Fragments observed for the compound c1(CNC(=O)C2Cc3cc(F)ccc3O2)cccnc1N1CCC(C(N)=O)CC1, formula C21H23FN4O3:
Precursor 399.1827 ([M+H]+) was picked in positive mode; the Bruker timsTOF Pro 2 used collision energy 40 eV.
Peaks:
110.061 17
161.108 9 C10H13N2+
173.108 100
189.103 30
200.119 13
201.103 13
206.130 13
218.130 24
